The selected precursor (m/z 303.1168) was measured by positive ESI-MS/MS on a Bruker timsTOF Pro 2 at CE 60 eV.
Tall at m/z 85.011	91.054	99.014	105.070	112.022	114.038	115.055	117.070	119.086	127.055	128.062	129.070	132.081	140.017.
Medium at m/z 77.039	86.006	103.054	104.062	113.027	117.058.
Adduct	[M+H]+
Formula	C16H18N2O2S
Smiles	CCc1ncsc1C(=O)N1CCc2ccccc2C1CO
